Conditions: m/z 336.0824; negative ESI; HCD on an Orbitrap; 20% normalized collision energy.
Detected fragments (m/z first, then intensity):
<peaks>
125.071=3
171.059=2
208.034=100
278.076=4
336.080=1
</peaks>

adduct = [M-H]-
formula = C15H16FN3O3S
smiles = O=C(O)CSc1nnc(-c2ccc(F)cc2)n1CC1CCCO1
